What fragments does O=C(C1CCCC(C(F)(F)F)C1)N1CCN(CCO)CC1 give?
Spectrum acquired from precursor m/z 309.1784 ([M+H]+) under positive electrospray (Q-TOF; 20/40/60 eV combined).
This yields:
tall, over 30%: 131.067, 131.118, 309.179. medium, 5 to 30%: 88.076, 91.055, 109.045, 111.061, 151.073, 223.095, 266.137. short, up to 5%: 103.036, 113.108, 129.103, 222.111, 248.126.
Collision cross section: 176.5
